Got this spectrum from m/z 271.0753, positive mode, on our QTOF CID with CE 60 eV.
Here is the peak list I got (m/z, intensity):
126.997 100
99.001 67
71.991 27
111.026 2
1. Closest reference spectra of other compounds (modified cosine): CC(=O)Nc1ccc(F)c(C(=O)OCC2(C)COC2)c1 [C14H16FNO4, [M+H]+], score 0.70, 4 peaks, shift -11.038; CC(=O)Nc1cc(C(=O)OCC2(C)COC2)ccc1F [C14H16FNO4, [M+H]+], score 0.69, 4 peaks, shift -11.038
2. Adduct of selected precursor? [M+H]+
3. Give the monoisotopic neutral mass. 270.0674
4. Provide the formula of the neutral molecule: C11H14N2O4S
5. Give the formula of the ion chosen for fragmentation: C11H15N2O4S+
6. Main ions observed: 126.997 C4H3N2OS+; 99.001 C3H3N2S+
7. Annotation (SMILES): CC(=O)Nc1nc(C(=O)OCC2(C)COC2)cs1
